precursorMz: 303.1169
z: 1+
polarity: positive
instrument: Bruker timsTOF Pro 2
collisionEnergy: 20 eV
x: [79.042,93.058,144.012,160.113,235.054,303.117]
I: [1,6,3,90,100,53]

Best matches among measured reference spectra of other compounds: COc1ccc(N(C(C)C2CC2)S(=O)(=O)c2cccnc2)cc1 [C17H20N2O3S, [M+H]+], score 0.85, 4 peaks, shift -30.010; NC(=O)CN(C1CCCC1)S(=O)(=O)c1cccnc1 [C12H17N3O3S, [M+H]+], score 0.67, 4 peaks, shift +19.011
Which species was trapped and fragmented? [M+H]+
Provide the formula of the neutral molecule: C16H18N2O2S
Suggested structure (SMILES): O=S(=O)(c1cccnc1)N(c1ccccc1)C1CCCC1
